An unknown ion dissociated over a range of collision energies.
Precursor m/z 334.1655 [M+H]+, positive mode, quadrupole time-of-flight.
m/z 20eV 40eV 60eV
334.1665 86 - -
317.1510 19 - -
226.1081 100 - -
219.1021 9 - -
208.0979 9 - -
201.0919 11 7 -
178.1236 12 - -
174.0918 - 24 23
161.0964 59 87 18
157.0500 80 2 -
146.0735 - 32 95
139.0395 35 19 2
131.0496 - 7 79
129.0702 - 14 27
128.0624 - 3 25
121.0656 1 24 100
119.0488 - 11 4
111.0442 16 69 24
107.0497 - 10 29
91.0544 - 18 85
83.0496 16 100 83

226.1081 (C11H16NO4+) rules the low-energy spectrum, and 121.0656 (C8H9O+) rules the high-energy one.
Identify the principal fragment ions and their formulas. 226.1081 C11H16NO4+; 201.0919 C13H13O2+; 178.1236 C11H16NO+; 174.0918 C11H12NO+; 161.0964 C11H13O+; 157.0500 C7H9O4+; 146.0735 C10H10O+; 139.0395 C7H7O3+
What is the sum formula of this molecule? C18H23NO5
Compound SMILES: COc1ccc(C2CCCN2C(=O)C2=CC(O)C(O)C(O)C2)cc1
